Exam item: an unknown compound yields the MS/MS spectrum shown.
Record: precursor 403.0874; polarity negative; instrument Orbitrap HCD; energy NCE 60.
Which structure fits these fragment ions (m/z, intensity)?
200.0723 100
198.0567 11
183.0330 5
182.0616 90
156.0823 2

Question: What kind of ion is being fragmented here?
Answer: [M-H]-
Question: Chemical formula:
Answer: C21H16N4O3S
Question: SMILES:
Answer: CN1C(=O)c2cccc3c(S(=O)(=O)Nc4cc(-c5ccccc5)[nH]n4)ccc1c23
